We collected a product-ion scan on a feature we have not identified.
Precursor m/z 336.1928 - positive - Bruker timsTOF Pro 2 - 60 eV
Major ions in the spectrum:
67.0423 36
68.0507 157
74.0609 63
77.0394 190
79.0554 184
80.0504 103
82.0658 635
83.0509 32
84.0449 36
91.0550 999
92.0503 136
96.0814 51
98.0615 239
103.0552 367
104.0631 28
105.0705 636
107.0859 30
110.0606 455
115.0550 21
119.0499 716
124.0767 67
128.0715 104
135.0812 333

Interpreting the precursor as [M+H]+ gives M = 336.1928 - 1.0073, i.e. 335.1855 Da.
formula_candidates=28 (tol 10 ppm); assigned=C17H25N3O4; error=+3.0 ppm; rdbe=7
MS2 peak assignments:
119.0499 C8H7O+, loss of C9H19N3O3
110.0606 C6H8NO+, loss of C11H18N2O3
105.0705 C8H9+, loss of C9H17N3O4
91.0550 C7H7+, loss of C10H19N3O4; benzyl/tropylium
82.0658 C5H8N+, loss of C12H18N2O4
Structural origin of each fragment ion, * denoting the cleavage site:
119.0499 *c1ccc(COC)cc1
105.0705 *Cc1ccc(C*)cc1
This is rac-(3R,4S)-3-hydroxy-N-{[4-(methoxymethyl)phenyl]methyl}-4-[(methylcarbamoyl)methyl]pyrrolidine-1-carboxamide (C17H25N3O4): O(C)Cc1ccc(CNC(=O)N2CC(O)C(CC(=O)NC)C2)cc1
